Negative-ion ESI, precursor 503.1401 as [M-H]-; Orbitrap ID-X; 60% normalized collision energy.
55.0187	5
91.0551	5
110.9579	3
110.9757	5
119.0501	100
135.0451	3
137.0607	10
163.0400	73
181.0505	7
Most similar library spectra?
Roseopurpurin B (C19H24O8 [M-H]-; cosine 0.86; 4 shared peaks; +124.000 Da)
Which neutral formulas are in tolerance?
C21H27F2N2O8P (+0.1 ppm), C21H28O14 (-1.0 ppm), C25H35Cl2FOS2 (-3.3 ppm); 236 CHNOPSFCl formulas within 5 ppm
Elemental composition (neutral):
C21H28O14
Parent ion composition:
C21H27O14-
What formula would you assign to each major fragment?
55.0187 C3H3O-
Elucidated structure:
Cc1c2cc(c(C(=O)O)c1C)OC1OC(C(O)C(O)C1O)C(O)C(O)C1OC(O2)C(O)C(O)C1O
